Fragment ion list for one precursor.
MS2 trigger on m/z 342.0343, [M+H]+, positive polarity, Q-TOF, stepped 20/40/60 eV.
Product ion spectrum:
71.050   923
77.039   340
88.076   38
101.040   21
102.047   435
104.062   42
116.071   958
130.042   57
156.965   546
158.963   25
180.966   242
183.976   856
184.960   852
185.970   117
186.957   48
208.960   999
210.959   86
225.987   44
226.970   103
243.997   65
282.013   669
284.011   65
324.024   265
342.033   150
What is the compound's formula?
C14H16BrNO4
Functional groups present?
carboxylic acid, amide, benzene ring, aryl bromide
Structure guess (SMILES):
O=C(O)CC(NC(=O)C1CCCO1)c1cccc(Br)c1
What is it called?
3-(3-bromophenyl)-3-[(oxolan-2-yl)formamido]propanoic acid
